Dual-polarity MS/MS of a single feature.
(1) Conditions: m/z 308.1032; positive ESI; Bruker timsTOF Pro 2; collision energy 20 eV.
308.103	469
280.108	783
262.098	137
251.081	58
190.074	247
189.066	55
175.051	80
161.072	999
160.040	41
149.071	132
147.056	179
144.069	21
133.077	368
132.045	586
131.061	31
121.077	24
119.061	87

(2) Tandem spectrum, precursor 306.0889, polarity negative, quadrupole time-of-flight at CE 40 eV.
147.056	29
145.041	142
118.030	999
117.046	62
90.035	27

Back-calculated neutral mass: 307.0959 from 308.1032 as [M+H]+, 307.0962 from 306.0889 as [M-H]-.
1. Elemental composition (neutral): C17H13N3O3
2. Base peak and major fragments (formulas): from the [M-H]- precursor, 145.041 C8H5N2O-, 118.030 C7H4NO-, 117.046 C7H5N2-
3. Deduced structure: N#Cc1ccccc1OCC(=O)N1CC(=O)Nc2ccccc21
